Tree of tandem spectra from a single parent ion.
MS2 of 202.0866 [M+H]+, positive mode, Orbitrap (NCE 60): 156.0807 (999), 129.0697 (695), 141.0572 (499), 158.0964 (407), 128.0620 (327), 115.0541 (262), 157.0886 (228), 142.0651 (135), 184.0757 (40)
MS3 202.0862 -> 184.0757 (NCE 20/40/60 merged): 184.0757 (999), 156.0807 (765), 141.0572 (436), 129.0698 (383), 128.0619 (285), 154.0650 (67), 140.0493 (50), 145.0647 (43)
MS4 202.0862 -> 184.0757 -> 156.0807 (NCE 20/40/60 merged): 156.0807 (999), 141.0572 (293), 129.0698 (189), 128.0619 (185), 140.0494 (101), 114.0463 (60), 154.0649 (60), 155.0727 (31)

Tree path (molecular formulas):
C12H12NO2+ -(H2O)-> C12H10NO+ -(CO)-> C11H10N+
formula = C12H11NO2
smiles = Cc1ccc2cc(C(=O)O)c(C)nc2c1
